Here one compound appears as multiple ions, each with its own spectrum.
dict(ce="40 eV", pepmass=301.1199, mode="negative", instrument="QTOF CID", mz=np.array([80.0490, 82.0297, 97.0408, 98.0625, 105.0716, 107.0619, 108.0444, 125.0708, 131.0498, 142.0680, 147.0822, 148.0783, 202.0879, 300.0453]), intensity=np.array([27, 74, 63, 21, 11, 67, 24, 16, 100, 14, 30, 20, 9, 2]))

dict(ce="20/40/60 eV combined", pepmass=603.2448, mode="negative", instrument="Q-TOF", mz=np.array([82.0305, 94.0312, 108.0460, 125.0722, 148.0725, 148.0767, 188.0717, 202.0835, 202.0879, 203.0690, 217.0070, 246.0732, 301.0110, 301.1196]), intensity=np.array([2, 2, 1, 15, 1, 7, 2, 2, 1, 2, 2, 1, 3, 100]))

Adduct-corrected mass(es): 302.1272 from 301.1199 as [M-H]-; 302.1260 from 603.2448 as [2M-H]-.
formula: C16H18N2O4
fragments: from the [M-H]- precursor, 147.0822 C10H11O-, 131.0498 C9H7O-, 107.0619 C6H7N2-, 97.0408 C4H5N2O-, 82.0297 C4H4NO-
name: 4-(2-{[(3-ethyl-1,2-oxazol-5-yl)methyl]carbamoyl}ethyl)benzoic acid
smiles: CCc1cc(CNC(=O)CCc2ccc(C(=O)O)cc2)on1
